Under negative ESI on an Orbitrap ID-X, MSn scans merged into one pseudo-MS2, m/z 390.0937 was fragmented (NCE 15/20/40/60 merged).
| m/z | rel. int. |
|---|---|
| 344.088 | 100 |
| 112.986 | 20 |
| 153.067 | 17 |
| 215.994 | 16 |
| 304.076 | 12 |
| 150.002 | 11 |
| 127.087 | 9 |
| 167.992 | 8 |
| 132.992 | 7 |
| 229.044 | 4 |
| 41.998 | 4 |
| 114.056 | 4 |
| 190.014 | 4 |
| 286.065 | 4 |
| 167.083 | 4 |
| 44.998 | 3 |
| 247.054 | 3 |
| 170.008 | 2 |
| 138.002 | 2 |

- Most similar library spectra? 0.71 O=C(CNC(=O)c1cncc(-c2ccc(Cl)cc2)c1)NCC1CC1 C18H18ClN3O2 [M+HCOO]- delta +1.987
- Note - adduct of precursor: [M+HCOO]-
- Based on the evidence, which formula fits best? C14H17F2N3O3S
- Which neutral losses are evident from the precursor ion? CH2O2 (formic acid from the adduct) to 344.088
- SMILES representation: CNC(=O)C1CCCN1C(=O)CNC(=O)c1ccsc1C(F)F
